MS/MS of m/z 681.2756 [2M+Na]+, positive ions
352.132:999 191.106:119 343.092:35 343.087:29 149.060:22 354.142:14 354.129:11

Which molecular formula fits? C19H20FNO3. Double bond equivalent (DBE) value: 10. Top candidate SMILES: CC(C)C(NC(=O)c1ccccc1F)c1ccc2c(c1)OCCO2. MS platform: Bruker timsTOF Pro 2. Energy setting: 60 eV. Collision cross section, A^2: 249.1.
